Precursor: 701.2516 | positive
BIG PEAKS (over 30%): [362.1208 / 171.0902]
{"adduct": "[2M+Na]+", "neutral_mass": "339.1307", "formula": "C15H16F3N5O", "smiles": "Cn1cc(NC(=O)NC2CCCc3cccnc32)c(C(F)(F)F)n1", "name": "3-[1-methyl-3-(trifluoromethyl)-1H-pyrazol-4-yl]-1-[(8S)-5,6,7,8-tetrahydroquinolin-8-yl]urea", "instrument": "Bruker timsTOF Pro 2", "collision_energy": "20/40/60 eV combined", "ccs": "250.4"}
